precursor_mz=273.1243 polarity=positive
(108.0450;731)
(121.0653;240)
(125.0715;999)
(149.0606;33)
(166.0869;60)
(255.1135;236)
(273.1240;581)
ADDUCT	[M+H]+
NEUTRAL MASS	272.1161
FORMULA	C15H16N2O3
SMILES	COc1cccc(CC(=O)NCc2ncccc2O)c1
NAME	N-[(3-hydroxypyridin-2-yl)methyl]-2-(3-methoxyphenyl)acetamide
INSTRUMENT	Bruker timsTOF Pro 2
COLLISION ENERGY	20 eV
CCS	166.9
